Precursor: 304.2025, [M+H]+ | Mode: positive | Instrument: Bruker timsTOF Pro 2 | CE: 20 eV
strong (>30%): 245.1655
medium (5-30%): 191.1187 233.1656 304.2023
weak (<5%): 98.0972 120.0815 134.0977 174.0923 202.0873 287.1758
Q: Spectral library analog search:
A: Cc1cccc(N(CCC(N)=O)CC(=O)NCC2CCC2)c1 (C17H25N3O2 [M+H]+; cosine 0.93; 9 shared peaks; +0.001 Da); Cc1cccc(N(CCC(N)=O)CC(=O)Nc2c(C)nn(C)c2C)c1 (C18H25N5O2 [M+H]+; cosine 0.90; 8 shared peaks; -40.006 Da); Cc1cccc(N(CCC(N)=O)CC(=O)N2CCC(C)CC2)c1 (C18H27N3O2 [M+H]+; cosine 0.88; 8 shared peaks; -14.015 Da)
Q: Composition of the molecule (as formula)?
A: C17H25N3O2
Q: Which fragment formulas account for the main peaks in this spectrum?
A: 287.1758 C17H23N2O2+; 245.1655 C15H21N2O+; 233.1656 C14H21N2O+; 191.1187 C11H15N2O+; 174.0923 C11H12NO+; 120.0815 C8H10N+; 98.0972 C6H12N+
Q: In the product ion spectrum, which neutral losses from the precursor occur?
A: H3N (ammonia) to 287.1758
Q: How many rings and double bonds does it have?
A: 7
Q: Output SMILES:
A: Cc1cccc(N(CCC(N)=O)CC(=O)NC2CCCC2)c1
Q: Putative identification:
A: 3-{[(cyclopentylcarbamoyl)methyl](3-methylphenyl)amino}propanamide
